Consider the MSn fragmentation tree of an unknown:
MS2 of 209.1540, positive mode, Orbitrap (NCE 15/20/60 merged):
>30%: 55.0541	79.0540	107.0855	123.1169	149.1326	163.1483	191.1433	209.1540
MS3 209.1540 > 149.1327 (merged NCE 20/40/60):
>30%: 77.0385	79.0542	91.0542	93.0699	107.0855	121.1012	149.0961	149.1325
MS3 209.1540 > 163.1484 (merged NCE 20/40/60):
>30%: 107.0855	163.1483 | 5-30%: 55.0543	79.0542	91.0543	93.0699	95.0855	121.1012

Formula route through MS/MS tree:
C13H21O2+ -(C2H4O2)-> C11H17+
C13H21O2+ -(CH2O2)-> C12H19+
1. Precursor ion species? [M+H-H2O]+
2. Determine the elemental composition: C13H22O3
3. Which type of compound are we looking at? Fatty Acyls / Fatty alcohols
4. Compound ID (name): (2S)-2-[(6S)-7-hydroxy-6-methyloctyl]-2H-furan-5-one
5. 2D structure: CC(O)C(C)CCCCCC1C=CC(=O)O1
6. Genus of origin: Streptomyces
